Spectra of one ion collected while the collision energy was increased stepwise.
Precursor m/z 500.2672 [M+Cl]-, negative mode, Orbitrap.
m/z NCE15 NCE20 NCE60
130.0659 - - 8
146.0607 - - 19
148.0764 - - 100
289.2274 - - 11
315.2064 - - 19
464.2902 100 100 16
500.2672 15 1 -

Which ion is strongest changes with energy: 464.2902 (C28H38N3O3-) at the low end, 148.0764 (C9H10NO-) at the high end.
Assign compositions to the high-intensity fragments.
464.2902 C28H38N3O3-, 315.2064 C19H27N2O2-, 289.2274 C18H29N2O-, 148.0764 C9H10NO-, 146.0607 C9H8NO-
Formula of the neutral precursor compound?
C28H39N3O3
What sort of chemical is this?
Organoheterocyclic compounds > Piperidines > Phenylpiperidines
Can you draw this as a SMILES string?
CC(C)C(CN1CCC(C)(c2cccc(O)c2)C(C)C1)NC(=O)C1Cc2ccc(O)cc2CN1
Name:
JDTic
